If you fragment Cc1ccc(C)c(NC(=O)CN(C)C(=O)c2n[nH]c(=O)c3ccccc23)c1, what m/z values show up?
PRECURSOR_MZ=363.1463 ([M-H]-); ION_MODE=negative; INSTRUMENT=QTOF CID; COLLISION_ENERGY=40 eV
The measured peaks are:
(102.035, 15%)
(120.082, 21%)
(145.041, 100%)
(159.056, 28%)
(191.119, 36%)
(199.030, 41%)
(216.078, 33%)
(249.104, 32%)
